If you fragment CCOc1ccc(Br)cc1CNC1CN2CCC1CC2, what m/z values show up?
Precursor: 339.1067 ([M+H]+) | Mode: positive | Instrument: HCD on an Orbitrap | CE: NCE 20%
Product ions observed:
161.0705; 4 / 212.9908; 11 / 265.0333; 3 / 266.0171; 5 / 283.0441; 6 / 339.1063; 100
